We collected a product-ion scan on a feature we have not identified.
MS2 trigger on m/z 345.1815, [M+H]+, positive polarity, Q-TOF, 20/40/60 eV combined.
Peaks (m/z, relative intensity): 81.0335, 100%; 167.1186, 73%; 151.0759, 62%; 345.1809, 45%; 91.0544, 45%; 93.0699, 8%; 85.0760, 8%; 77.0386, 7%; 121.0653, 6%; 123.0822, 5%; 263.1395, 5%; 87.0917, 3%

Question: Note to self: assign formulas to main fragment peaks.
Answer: 167.1186 C9H15N2O+; 151.0759 C9H11O2+; 121.0653 C8H9O+; 93.0699 C7H9+; 91.0544 C7H7+; 85.0760 C4H9N2+; 81.0335 C5H5O+; 77.0386 C6H5+
Question: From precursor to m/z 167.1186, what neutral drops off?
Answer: C10H10O3
Question: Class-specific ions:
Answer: 91.0544 = benzyl/tropylium, 77.0386 = phenyl
Question: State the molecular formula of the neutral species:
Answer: C19H24N2O4
Question: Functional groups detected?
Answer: amide; methoxy; tertiary amine; benzene ring; piperazine; furan
Question: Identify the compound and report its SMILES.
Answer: COc1cccc(OC)c1CC(=O)N1CCN(Cc2ccco2)CC1
Question: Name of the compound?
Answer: 2-(2,6-dimethoxyphenyl)-1-{4-[(furan-2-yl)methyl]piperazin-1-yl}ethan-1-one
